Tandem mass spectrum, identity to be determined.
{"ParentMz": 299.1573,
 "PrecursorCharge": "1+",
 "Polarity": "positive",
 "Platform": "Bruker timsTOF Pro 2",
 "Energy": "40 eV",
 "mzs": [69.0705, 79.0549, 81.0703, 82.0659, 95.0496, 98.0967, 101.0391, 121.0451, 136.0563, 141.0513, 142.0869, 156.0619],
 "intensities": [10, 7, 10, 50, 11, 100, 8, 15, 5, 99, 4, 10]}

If [M+H]+ is correct, the neutral compound is 299.1573 - 1.0073 = 298.1500 Da.
How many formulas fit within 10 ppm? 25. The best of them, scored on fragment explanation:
C10H18N8O3 -0.5 ppm, 91%
C15H20F2N2O2 +2.5 ppm, 100%
C14H22N2O5 -9.6 ppm, 88%
Selected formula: C15H20F2N2O2 (error +2.5 ppm, RDBE 6).
The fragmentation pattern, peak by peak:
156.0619 C8H8F2N+, loss of C7H13NO2
141.0513 C8H7F2+, loss of C7H14N2O2
121.0451 C8H6F+, loss of C7H15FN2O2
101.0391 C8H5+, loss of C7H16F2N2O2
98.0967 C6H12N+, loss of C9H9F2NO2
95.0496 C6H7O+, loss of C9H14F2N2O
82.0659 C5H8N+, loss of C10H13F2NO2
81.0703 C6H9+, loss of C9H12F2N2O2
69.0705 C5H9+, loss of C10H12F2N2O2
Give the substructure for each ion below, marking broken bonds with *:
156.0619 *NCCc1ccc(F)c(F)c1
141.0513 *CCc1ccc(F)c(F)c1
98.0967 *N1CCC(*)(C)CC1
The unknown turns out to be N-[2-(3,4-difluorophenyl)ethyl]-4-hydroxy-4-methylpiperidine-1-carboxamide; its formula is C15H20F2N2O2 and its SMILES is CC1(O)CCN(C(=O)NCCc2ccc(F)c(F)c2)CC1.
